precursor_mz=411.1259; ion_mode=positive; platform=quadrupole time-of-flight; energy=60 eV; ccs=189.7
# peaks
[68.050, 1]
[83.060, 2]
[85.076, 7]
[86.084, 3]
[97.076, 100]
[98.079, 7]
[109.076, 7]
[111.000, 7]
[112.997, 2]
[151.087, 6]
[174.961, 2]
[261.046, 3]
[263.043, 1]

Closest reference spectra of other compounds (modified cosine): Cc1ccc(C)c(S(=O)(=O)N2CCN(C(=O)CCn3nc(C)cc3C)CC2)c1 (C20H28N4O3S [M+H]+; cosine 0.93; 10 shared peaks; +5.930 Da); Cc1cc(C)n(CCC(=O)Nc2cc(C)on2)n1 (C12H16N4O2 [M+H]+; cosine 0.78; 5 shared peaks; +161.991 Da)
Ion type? [M+H]+
Formulas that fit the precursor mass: C21H16F2N4O3 (-1.0 ppm), C18H23ClN4O3S (+1.7 ppm), C14H22F4O9 (-3.3 ppm), C20H11FN10 (+8.3 ppm), C17H28Cl2F4S (-9.4 ppm); 214 CHNOPSFCl formulas within 10 ppm
Chemical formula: C18H23ClN4O3S
Please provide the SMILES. Cc1cc(C)n(CCC(=O)N2CCN(S(=O)(=O)c3ccc(Cl)cc3)CC2)n1
Name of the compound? 1-[4-(4-chlorobenzenesulfonyl)piperazin-1-yl]-3-(3,5-dimethyl-1H-pyrazol-1-yl)propan-1-one
